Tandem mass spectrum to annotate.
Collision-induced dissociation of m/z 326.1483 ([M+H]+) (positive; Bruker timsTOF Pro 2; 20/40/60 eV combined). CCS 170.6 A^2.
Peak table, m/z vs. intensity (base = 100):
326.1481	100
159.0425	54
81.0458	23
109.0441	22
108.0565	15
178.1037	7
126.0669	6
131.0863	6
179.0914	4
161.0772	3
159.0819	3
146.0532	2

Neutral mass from [M+H]+: 326.1483 - 1.0073 = 325.1410 Da.
formula_candidates=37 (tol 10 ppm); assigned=C16H18F3N3O; error=+2.5 ppm; rdbe=8
Identify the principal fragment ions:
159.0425 C8H6F3+, loss of C8H13N3O
126.0669 C5H8N3O+, loss of C11H11F3
109.0441 C7H6F+, loss of C9H13F2N3O
Possible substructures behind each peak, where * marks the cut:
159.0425 *Cc1ccccc1C(F)(F)F
126.0669 *NC(=O)Cc1ncc[nH]1
Pretty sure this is C(c1ccccc1C(F)(F)F)C(CC)NC(=O)Cc1ncc[nH]1 - formula checks out as C16H18F3N3O.
